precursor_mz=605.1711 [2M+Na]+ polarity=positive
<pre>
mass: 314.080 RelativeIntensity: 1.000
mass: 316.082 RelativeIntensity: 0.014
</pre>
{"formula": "C15H14FNO4", "fragments": "314.080 C15H14FNNaO4+", "instrument": "Bruker timsTOF Pro 2", "collision_energy": "20/40/60 eV combined", "ccs": "223.6"}
